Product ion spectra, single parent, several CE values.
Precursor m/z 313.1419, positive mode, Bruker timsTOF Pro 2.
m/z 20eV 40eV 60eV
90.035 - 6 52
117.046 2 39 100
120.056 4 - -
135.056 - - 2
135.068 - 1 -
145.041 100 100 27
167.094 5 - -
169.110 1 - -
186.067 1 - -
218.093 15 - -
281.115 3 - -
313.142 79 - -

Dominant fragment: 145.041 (C8H5N2O+) at low energy, 117.046 (C7H5N2+) at high energy.
Ionized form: [M+H]+. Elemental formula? C15H16N6O2. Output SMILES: COC1CC(c2ncn[nH]2)N(C(=O)c2cccc3[nH]ncc23)C1. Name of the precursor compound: 4-[(2S,4R)-4-methoxy-2-(1H-1,2,4-triazol-5-yl)pyrrolidine-1-carbonyl]-1H-indazole.
